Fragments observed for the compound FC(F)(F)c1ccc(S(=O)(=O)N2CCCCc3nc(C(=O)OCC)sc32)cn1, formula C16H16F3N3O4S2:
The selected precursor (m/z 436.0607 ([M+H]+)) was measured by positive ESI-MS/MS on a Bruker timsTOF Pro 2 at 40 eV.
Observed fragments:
- dominant [over 30%]: 180.0360, 152.0408, 390.0198 [C14H11F3N3O3S2+]
- intermediate [5 to 30%]: 125.0298 [C6H7NS+], 392.0186, 151.0330, 226.0773, 182.0314
- minor [up to 5%]: 198.0465, 124.0095, 154.0364, 94.0656, 109.9933 [C4H2N2S+], 193.9879 [C6H3F3NOS+], 119.0611
CCS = 194.1
